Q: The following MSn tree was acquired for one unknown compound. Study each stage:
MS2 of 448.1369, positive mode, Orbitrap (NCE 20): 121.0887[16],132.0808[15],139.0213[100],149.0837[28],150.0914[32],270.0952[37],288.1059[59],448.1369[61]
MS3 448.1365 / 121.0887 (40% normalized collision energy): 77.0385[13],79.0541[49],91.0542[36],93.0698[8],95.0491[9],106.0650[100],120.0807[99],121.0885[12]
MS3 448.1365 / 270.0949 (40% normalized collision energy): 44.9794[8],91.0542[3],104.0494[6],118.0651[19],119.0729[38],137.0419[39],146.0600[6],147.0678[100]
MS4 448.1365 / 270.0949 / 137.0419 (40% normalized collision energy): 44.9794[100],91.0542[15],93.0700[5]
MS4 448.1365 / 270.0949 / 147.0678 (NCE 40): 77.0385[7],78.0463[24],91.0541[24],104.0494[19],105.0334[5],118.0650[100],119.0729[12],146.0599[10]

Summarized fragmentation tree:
C21H26N3O4S2+, minus C5H10N2O3S gives C16H16NOS+
1. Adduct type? [M+H]+
2. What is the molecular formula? C21H25N3O4S2
3. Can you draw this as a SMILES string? Cc1ccc(S(=O)(=O)N(C)c2c(C)ccc(S(=O)(=O)n3nc(C)cc3C)c2C)cc1
